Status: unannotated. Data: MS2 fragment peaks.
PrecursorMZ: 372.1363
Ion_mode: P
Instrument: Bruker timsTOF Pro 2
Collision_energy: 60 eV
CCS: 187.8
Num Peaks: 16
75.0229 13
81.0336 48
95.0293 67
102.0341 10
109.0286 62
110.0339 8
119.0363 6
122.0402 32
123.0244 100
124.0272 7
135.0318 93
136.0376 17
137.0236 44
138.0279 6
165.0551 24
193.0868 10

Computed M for [M+H]+: 372.1363 - 1.0073 = 371.1290
95 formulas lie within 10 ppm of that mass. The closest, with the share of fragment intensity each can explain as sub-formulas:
C12H18FN9O2S +0.5 ppm, 100%
C16H19F2N3O5 -0.7 ppm, 100%
C19H18FN3O4 +2.4 ppm, 100%
C19H21N3O3S -3.6 ppm, 100%
C15H17N9OS +3.6 ppm, 100%
Although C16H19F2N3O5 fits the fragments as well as C19H18FN3O4 does, the formula is C19H18FN3O4 (+2.4 ppm, RDBE 12).
So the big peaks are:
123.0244 C7H4FO+, loss of C12H15N3O3
122.0402 C7H5FN+, loss of C12H14N2O4
119.0363 C7H5NO+, loss of C12H14FN2O3
102.0341 C7H4N+, loss of C12H15FN2O4
95.0293 C6H4F+, loss of C13H15N3O4
75.0229 C6H3+, loss of C13H16FN3O4
These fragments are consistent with N-[4-(3,4-diethoxyphenyl)-1,2,5-oxadiazol-3-yl]-2-fluorobenzamide, C19H18FN3O4 (CCOc1cc(-c2nonc2NC(=O)c2ccccc2F)ccc1OCC).
